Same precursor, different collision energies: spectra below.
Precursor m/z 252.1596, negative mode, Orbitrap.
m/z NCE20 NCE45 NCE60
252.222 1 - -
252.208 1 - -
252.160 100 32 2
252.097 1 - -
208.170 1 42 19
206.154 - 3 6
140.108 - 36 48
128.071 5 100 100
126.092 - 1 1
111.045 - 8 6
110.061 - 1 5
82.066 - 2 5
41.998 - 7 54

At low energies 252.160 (C14H22NO3-) dominates the spectrum; 128.071 (C6H10NO2-) does so at high energies.
Q: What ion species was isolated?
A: [M-H]-
Q: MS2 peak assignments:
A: 208.170 C13H22NO-; 140.108 C8H14NO-; 128.071 C6H10NO2-; 41.998 CNO-
Q: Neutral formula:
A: C14H23NO3
Q: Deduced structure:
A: O=C(O)C1CCC(NC(=O)C2CCCCCC2)C1
